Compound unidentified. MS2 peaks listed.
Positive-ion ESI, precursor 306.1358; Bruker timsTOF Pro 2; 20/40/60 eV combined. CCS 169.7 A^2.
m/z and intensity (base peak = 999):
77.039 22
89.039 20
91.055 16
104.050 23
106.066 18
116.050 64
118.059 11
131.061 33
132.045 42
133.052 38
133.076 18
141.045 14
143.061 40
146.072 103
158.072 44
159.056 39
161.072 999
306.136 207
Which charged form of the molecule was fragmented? [M+H]+. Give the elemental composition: C17H15N5O. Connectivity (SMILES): O=C1NCc2cccc(NCc3ncnn3-c3ccccc3)c21.
